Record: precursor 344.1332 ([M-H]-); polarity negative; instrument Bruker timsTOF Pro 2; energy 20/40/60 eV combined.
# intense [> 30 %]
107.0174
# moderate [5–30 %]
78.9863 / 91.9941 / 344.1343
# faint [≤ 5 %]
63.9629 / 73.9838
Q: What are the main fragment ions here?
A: 107.0174 C3H7O2S-, 91.9941 C2H4O2S-, 78.9863 CH3O2S-
Q: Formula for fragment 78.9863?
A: CH3O2S-
Q: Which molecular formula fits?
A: C19H23NO3S
Q: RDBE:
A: 9
Q: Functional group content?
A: amide, benzene ring
Q: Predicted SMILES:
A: CC(C(=O)NC(CCc1ccccc1)c1ccccc1)S(C)(=O)=O
